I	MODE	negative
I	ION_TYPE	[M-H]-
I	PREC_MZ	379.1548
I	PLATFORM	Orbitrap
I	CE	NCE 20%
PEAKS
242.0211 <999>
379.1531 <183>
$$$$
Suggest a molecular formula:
C23H24O5
What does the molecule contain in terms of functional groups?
phenol, benzene ring, prenyl
Common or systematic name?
7-[(2E)-3,7-dimethylocta-2,6-dienoxy]-1,3-dihydroxyxanthen-9-one
Inferred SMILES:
CC(C)=CCCC(C)=CCOc1ccc2oc3cc(O)cc(O)c3c(=O)c2c1
